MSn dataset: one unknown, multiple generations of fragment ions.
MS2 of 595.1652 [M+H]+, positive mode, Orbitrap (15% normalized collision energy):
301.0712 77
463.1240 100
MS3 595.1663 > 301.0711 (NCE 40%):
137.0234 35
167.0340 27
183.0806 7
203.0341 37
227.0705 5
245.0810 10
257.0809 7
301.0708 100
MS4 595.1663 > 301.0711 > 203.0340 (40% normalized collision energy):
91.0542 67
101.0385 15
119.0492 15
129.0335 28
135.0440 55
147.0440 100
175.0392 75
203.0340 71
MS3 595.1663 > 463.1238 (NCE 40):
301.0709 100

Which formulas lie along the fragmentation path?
C27H31O15+ -(C11H18O9)-> C16H13O6+ -(C5H6O2)-> C11H7O4+
C27H31O15+ -(C5H8O4)-> C22H23O11+
Q: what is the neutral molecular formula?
C27H30O15
Inferred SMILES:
COc1cc(OC2OC(COC3OCC(O)(CO)C3O)C(O)C(O)C2O)c2c(-c3ccc(O)c(O)c3)cc(=O)oc2c1
Q: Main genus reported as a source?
Hintonia
